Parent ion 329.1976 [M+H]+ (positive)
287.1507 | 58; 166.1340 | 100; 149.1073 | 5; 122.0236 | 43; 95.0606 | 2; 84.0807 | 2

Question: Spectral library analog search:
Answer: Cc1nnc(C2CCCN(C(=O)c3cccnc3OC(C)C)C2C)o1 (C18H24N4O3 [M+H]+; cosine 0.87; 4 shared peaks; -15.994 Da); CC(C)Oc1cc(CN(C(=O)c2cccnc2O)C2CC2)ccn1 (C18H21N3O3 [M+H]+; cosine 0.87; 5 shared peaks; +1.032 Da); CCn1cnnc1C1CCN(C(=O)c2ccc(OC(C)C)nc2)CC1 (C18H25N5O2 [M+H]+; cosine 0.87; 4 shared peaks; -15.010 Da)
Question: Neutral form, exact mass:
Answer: 328.1899
Question: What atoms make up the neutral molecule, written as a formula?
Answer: C18H24N4O2
Question: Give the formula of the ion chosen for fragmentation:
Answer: C18H25N4O2+
Question: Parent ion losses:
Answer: C3H6 (propene) to 287.1507
Question: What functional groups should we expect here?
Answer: amide, pyridine, piperidine, pyrazole
Question: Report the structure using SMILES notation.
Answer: CC(C)Oc1ccc(C(=O)N2CCCC(c3cnn(C)c3)C2)cn1
Question: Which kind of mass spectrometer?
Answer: Orbitrap ID-X
Question: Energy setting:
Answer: NCE 30%
